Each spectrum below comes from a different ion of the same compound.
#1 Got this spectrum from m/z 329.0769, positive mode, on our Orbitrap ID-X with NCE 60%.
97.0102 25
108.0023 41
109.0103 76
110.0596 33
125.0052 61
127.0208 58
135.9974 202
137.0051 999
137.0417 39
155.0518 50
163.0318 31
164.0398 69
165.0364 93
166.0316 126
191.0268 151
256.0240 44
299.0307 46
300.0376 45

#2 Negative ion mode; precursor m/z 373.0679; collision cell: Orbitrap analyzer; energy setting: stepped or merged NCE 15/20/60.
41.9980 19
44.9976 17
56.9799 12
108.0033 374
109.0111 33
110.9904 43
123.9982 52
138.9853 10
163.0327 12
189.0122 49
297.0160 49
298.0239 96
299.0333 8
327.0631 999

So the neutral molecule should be 328.0696 from 329.0769 as [M+H]+; 328.0697 from 373.0679 as [M+HCOO]-.
- Which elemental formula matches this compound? C17H16N2OS2
- Which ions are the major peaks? from the [M+H]+ precursor, 191.0268 C9H7N2OS+, 166.0316 C8H8NOS+, 165.0364 C9H9OS+, 137.0051 C7H5OS+, 135.9974 C7H4OS+
- Predicted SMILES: CCSc1cccc(C(=O)Nc2ccc3nc(C)sc3c2)c1
